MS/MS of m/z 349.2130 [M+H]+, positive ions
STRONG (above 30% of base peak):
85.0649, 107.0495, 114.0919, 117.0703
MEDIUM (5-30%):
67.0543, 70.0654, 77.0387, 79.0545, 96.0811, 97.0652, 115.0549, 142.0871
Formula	C19H28N2O4
Precursor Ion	C19H29N2O4+
Smiles	CC(C)Oc1cccc(CN(C)C(=O)CN2CCCCC(O)C2=O)c1
Instrument	Bruker timsTOF Pro 2
Collision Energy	60 eV
Ccs	184.8
